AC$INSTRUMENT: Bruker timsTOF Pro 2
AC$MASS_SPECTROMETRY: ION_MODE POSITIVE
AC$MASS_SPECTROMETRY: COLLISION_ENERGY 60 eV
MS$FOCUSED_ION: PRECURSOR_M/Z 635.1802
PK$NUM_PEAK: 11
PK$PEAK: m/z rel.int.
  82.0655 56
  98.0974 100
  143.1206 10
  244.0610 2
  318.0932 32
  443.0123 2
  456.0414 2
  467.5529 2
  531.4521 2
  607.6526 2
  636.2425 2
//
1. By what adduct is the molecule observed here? [2M+H]+
2. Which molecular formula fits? C12H19N3O3S2
3. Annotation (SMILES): CC1(C)CCNC1C(=O)NCc1ccc(S(N)(=O)=O)s1
